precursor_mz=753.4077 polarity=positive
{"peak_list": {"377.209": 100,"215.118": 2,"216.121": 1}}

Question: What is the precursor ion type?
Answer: [2M+H]+
Question: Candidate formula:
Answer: C21H24N6O
Question: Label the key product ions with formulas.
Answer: 377.209 C21H25N6O+
Question: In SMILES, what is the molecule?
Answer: N(C)(C)CCn1cc(C(=O)NCCNc2ncccc2C#N)c2ccccc21
Question: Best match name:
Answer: N-{2-[(3-cyanopyridin-2-yl)amino]ethyl}-1-[2-(dimethylamino)ethyl]-1H-indole-3-carboxamide
Question: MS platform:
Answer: Bruker timsTOF Pro 2
Question: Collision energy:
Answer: 20 eV
Question: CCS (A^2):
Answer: 265.1
